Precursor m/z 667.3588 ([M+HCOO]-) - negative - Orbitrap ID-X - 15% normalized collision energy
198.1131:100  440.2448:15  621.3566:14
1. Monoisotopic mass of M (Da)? 622.3618
2. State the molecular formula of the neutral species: C36H50N2O7
3. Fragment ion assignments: 621.3566 C36H49N2O7-; 440.2448 C26H34NO5-; 198.1131 C10H16NO3-
4. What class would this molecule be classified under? Phenylpropanoids and polyketides > Macrolactams
5. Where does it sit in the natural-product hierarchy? Polyketides / Macrolides / Ansa macrolides
6. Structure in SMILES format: COC1C=CC=CC=CCC(OC(=O)C(C)NC(=O)C2CCCCC2)C(C)C(O)C(C)=CCCc2cc(O)cc(c2)NC(=O)C1
7. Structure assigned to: Trienomycin A
8. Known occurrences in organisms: Streptomyces seoulensis
